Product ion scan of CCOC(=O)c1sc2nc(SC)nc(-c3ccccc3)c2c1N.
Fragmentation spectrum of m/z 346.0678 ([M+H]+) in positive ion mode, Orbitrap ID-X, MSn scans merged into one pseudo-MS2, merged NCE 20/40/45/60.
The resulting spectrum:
> 30 %: m/z 300.0260 [C14H10N3OS2+], 346.0674 [C16H16N3O2S2+]
5–30 %: m/z 155.0602, 172.0215, 180.0555, 197.0166, 224.0277 [C12H6N3S+], 245.0201, 257.0075, 272.0311 [C13H10N3S2+], 274.0468 [C13H12N3S2+], 318.0364 [C14H12N3O2S2+]
